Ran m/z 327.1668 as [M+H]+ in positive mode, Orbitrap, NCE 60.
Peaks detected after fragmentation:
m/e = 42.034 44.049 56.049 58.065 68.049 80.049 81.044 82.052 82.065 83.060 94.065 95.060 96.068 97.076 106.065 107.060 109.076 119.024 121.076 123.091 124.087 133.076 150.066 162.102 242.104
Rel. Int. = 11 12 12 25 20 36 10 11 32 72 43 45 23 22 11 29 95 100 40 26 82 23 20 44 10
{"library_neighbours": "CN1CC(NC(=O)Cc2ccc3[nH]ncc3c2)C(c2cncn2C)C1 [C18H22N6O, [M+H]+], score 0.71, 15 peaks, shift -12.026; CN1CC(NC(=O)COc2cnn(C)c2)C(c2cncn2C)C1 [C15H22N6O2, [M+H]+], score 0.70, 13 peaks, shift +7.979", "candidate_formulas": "C12H24F2N4O2S (+2.2 ppm), C15H18N8O (-2.6 ppm), C17H21F3N2O (-3.3 ppm); 19 CHNOPSFCl formulas within 5 ppm", "formula": "C15H18N8O", "fragments": "162.102 C9H12N3+, 124.087 C6H10N3+, 109.076 C6H9N2+, 95.060 C5H7N2+, 83.060 C4H7N2+", "rdbe": "11", "groups": "amide, tertiary amine, pyridine, pyrrolidine, imidazole", "smiles": "CN1CC(NC(=O)c2ccn3nnnc3c2)C(c2cncn2C)C1"}
